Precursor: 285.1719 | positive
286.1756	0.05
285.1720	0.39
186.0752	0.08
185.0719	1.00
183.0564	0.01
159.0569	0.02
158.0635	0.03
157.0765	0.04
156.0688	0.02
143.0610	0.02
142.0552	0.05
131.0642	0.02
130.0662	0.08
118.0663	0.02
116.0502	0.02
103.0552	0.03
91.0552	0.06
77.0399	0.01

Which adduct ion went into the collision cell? [M+H]+
Monoisotopic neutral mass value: 284.1637
What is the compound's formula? C16H20N4O
Top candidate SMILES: Cc1ccccc1-n1cc(C(=O)N(C)C2CCNC2)cn1
MS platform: Bruker timsTOF Pro 2
Collision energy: stepped 20/40/60 eV
Collision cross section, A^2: 176.6
